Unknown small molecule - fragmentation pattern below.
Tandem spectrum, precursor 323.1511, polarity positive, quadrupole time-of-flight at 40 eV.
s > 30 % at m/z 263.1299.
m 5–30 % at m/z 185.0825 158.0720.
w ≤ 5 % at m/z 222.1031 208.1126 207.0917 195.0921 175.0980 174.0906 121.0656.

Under [M+H]+, neutral M equals 323.1511 - 1.0073 = 322.1438 Da.
formula_candidates=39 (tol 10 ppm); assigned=C18H18N4O2; error=+2.6 ppm; rdbe=12
Interpretation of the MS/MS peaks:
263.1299 C16H15N4+, loss of C2H4O2
185.0825 C10H9N4+, loss of C8H10O2
158.0720 C9H8N3+, loss of C9H11NO2
121.0656 C8H9O+, loss of C10H10N4O
Substructures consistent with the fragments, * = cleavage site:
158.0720 *c1ccc(-c2nc(C)n[nH]2)cc1
121.0656 *C(OC)c1ccccc1
The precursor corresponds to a C18H18N4O2 species with structure Cc1n[nH]c(-c2ccc(NC(=O)C(OC)c3ccccc3)cc2)n1.
